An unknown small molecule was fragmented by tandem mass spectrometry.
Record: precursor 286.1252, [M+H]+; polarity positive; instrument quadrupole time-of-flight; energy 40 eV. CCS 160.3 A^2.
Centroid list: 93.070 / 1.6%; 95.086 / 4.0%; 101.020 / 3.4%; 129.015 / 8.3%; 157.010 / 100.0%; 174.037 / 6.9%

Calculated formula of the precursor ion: C14H18F2NO3+
Note: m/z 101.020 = C5H3F2+
Suggest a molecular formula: C14H17F2NO3
Propose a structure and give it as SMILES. O=C(NCCC1CCCCO1)c1c(F)ccc(O)c1F
